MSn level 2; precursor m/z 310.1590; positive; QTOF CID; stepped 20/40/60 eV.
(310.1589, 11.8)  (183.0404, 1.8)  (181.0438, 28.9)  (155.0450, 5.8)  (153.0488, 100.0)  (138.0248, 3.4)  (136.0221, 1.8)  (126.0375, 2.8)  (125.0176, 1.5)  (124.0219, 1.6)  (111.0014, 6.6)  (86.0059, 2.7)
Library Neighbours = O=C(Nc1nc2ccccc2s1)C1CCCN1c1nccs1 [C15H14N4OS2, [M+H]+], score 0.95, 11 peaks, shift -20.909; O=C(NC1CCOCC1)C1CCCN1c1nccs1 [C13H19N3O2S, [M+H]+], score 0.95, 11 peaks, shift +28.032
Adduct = [M+H]+
Neutral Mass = 309.1511
Formula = C15H23N3O2S
Fragments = 181.0438 C8H9N2OS+, 153.0488 C7H9N2S+, 138.0248 C6H6N2S+, 111.0014 C4H3N2S+
Smiles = C(=O)(C1CCCN1c1nccs1)N(CC)CC1CCOC1
Name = N-ethyl-N-[(oxolan-3-yl)methyl]-1-(1,3-thiazol-2-yl)pyrrolidine-2-carboxamide
